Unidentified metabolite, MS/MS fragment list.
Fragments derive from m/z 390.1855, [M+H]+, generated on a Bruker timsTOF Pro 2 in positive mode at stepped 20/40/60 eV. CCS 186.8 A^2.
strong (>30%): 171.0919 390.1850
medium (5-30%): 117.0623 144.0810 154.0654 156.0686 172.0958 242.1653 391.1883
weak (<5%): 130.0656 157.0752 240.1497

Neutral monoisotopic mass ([M+H]+): 390.1855 - 1.0073 = 389.1782 Da
88 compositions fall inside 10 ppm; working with C20H27N3O3S (+2.3 ppm; RDBE 9).
Interpreting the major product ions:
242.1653 C15H20N3+, loss of C5H8O3S
240.1497 C15H18N3+, loss of C5H10O3S
171.0919 C11H11N2+, loss of C9H17NO3S
154.0654 C11H8N+, loss of C9H20N2O3S
130.0656 C9H8N+, loss of C11H20N2O3S
Fragmentation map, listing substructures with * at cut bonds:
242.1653 *N1Cc2cnn(-c3ccccc3)c2CC(C)(C)C1
240.1497 *N1Cc2cnn(-c3ccccc3)c2CC(C)(C)C1
171.0919 *Cc1cnn(-c2ccccc2)c1C*
Pretty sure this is CC(CS(C)(=O)=O)C(=O)N1Cc2cnn(-c3ccccc3)c2CC(C)(C)C1 - formula checks out as C20H27N3O3S.
